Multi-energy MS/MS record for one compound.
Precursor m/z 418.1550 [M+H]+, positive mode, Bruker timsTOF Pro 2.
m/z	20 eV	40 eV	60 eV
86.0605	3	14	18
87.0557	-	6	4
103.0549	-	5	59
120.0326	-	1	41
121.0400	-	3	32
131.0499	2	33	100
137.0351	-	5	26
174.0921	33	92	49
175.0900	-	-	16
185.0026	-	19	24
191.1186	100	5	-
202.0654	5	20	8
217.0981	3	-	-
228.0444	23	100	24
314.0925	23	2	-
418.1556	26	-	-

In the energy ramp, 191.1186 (C11H15N2O+) starts as the base peak and 131.0499 (C9H7O+) ends as it.
FRAGMENTS: 191.1186 C11H15N2O+, 185.0026 C6H5N2O3S+, 174.0921 C11H12NO+, 137.0351 C6H5N2O2+, 131.0499 C9H7O+, 121.0400 C6H5N2O+, 103.0549 C8H7+, 86.0605 C4H8NO+
FORMULA: C19H23N5O4S
SMILES: CN(C)S(=O)(=O)c1ccc(NC(=O)N2CCNC(=O)CC2c2ccccc2)nc1
